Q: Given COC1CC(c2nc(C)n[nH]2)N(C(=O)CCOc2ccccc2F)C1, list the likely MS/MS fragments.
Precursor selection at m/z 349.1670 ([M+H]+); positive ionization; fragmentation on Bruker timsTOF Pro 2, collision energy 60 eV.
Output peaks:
(84.0570,100)  (134.0721,92)  (97.0460,43)  (125.0406,42)  (95.0302,31)  (110.0725,25)  (77.0399,13)  (100.0767,13)  (78.0350,9)  (68.0509,6)  (75.0241,5)  (151.0991,5)  (93.0455,5)  (149.0833,4)  (74.0612,4)  (74.0162,3)  (107.0613,2)  (123.0360,2)
Ion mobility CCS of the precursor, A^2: 175.8
